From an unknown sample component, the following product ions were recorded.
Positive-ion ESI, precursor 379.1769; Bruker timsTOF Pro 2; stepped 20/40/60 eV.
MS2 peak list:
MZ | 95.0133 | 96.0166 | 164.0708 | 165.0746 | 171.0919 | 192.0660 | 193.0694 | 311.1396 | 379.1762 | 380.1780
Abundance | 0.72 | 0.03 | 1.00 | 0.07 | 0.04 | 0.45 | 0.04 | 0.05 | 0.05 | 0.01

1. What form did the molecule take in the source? [M+H]+
2. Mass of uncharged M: 378.1692
3. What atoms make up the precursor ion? C21H23N4O3+
4. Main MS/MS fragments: 311.1396 C18H19N2O3+, 192.0660 C10H10NO3+, 171.0919 C11H11N2+, 164.0708 C9H10NO2+, 95.0133 C5H3O2+
5. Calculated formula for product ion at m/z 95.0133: C5H3O2+
6. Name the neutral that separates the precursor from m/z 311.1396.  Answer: C3H4N2
7. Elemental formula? C21H22N4O3
8. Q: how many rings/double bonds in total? 13
9. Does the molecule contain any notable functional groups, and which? amide, benzene ring, pyrrolidine, furan, pyrazole
10. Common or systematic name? 1-(furan-2-carbonyl)-N-({4-[(1H-pyrazol-1-yl)methyl]phenyl}methyl)pyrrolidine-2-carboxamide
11. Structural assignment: O=C(NCc1ccc(Cn2cccn2)cc1)C1CCCN1C(=O)c1ccco1
